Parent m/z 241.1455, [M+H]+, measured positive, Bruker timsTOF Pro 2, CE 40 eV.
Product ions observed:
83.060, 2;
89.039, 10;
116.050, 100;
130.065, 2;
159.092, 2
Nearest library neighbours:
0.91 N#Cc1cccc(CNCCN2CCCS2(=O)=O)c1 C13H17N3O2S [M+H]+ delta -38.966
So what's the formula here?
C14H16N4
Major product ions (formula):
116.050 C8H6N+, 89.039 C7H5+
Name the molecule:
4-({[2-(4-methyl-1H-pyrazol-1-yl)ethyl]amino}methyl)benzonitrile
Structure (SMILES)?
Cc1cnn(CCNCc2ccc(C#N)cc2)c1
